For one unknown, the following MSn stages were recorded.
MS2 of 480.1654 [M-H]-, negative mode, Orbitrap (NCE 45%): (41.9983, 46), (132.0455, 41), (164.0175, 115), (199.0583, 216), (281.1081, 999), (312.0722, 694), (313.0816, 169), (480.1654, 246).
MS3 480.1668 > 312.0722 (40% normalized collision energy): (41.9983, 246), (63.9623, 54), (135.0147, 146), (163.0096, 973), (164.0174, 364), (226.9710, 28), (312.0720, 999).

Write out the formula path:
C27H30NO3S2- -(C13H12)-> C14H18NO3S2-
formula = C27H31NO3S2
smiles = CCCCCCS(=O)(=O)NC(=O)c1ccc(CSCc2ccc(-c3ccccc3)cc2)cc1
